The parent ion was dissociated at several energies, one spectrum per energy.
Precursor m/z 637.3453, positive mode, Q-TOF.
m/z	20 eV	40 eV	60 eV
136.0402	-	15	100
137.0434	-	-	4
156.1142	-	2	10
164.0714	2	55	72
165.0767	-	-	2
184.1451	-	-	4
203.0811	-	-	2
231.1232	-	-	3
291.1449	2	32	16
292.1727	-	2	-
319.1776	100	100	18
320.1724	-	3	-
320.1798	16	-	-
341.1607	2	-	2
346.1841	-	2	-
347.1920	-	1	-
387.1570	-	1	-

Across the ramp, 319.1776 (C16H23N4O3+) is the base peak at the low end and 136.0402 (C7H6NO2+) at the high end.
{"adduct": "[2M+H]+", "fragments": "319.1776 C16H23N4O3+; 291.1449 C14H19N4O3+; 164.0714 C9H10NO2+; 136.0402 C7H6NO2+", "formula": "C16H22N4O3", "name": "(3aR,7aS)-5-(2-ethoxy-4-methylpyridine-3-carbonyl)-1-methyl-octahydro-1H-imidazo[4,5-c]pyridin-2-one", "smiles": "N1C(=O)N(C)C2CCN(C(=O)c3c(C)ccnc3OCC)CC12"}
